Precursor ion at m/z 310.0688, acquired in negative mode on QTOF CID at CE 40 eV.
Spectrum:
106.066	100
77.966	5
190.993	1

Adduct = [M-H]-
Formula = C13H17N3O2S2
Smiles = Cc1nc(C)c(S(=O)(=O)NCCc2ccncc2C)s1
